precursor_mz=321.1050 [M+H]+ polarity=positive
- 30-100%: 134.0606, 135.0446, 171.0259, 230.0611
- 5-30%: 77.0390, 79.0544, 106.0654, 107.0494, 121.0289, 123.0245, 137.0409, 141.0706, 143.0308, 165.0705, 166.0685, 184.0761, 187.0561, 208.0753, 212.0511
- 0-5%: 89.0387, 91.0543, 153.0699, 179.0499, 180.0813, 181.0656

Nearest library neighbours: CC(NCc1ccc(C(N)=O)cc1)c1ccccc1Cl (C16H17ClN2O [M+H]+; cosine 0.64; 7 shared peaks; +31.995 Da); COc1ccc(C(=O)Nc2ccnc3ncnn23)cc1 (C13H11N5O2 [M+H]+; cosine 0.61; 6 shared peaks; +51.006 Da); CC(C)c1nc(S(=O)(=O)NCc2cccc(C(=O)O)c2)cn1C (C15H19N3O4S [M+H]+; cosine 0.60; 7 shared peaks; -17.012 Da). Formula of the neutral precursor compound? C16H14F2N2O3. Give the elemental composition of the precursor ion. C16H15F2N2O3+. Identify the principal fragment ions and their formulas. 171.0259 C8H5F2O2+; 121.0289 C7H5O2+; 107.0494 C7H7O+; 79.0544 C6H7+; 77.0390 C6H5+. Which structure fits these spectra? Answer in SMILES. NC(=O)c1cccc(CNC(=O)c2cccc(OC(F)F)c2)c1. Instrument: Bruker timsTOF Pro 2. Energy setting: 40 eV. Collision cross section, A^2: 176.9.
